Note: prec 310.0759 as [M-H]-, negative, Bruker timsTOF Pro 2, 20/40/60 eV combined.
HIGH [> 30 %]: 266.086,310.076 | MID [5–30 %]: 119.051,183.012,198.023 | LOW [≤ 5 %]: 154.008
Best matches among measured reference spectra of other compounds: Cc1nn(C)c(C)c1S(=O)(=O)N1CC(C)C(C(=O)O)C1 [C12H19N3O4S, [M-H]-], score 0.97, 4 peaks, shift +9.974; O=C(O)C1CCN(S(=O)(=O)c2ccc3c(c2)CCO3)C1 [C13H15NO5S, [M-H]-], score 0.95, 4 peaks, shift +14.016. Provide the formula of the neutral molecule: C14H17NO5S. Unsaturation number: 7. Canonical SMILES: O=C(O)C1CCCN(S(=O)(=O)c2cccc3c2OCC3)C1.
